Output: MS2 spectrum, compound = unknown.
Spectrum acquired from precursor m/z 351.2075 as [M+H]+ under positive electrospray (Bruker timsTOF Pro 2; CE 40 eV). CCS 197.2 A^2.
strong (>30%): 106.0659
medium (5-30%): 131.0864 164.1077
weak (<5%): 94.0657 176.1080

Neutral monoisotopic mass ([M+H]+): 351.2075 - 1.0073 = 350.2002 Da
Note: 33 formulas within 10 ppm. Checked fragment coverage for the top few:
C19H27FN2O3 -1.0 ppm, 100%
C22H26N2O2 +2.3 ppm, 100%
C17H27ClN6 +4.7 ppm, 95%
C15H23FN8O +6.7 ppm, 100%
C19H30N2O2S -7.4 ppm, 100%
Parsimony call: C22H26N2O2 (+2.3 ppm, RDBE 11) beats C19H27FN2O3, which covers the fragments equally but needs more heteroatom kinds.
Sub-formulas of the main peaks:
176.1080 C11H14NO+, loss of C11H13NO
164.1077 C10H14NO+, loss of C12H13NO
131.0864 C10H11+, loss of C12H16N2O2
106.0659 C7H8N+, loss of C15H19NO2
94.0657 C6H8N+, loss of C16H19NO2
Matched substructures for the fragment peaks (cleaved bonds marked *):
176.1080 *Cc1ccc(NC(=O)C(C)C)cc1
164.1077 *c1ccc(NC(=O)C(C)C)cc1
131.0864 *C1(c2ccccc2)CCC1
94.0657 *Nc1ccc(*)cc1
Record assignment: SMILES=c1cc(NC(=O)C(C)C)ccc1CNC(=O)C1(c2ccccc2)CCC1; formula=C22H26N2O2
